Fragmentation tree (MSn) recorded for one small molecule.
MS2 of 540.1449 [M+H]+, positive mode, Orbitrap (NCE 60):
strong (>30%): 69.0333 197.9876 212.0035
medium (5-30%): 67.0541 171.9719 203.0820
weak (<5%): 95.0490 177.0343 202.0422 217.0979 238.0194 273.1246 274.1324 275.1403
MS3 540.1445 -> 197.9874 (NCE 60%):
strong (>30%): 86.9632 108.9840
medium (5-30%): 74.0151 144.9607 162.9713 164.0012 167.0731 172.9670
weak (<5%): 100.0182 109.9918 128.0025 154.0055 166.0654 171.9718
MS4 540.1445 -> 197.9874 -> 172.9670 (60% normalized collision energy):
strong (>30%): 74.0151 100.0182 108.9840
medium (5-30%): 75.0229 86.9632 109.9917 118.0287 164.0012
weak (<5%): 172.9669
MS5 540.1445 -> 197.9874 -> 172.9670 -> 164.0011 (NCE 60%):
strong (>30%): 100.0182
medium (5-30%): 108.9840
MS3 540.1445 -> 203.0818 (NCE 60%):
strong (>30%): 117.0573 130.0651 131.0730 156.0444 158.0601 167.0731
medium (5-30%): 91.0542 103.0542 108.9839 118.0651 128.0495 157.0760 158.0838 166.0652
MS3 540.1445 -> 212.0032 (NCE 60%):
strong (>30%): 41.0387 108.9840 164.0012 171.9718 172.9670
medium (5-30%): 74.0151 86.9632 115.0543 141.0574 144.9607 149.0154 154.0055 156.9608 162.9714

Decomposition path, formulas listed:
C28H28Cl2N3O4+ -(C19H22N2O4)-> C9H6Cl2N+
C28H28Cl2N3O4+ -(C17H17Cl2NO2)-> C11H11N2O2+
C28H28Cl2N3O4+ -(C18H20N2O4)-> C10H8Cl2N+
What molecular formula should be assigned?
C28H27Cl2N3O4
SMILES:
Cn1cc(C(=O)O)c2ccc(N3CCC(OCc4c(-c5c(Cl)cccc5Cl)noc4C4CC4)CC3)cc21
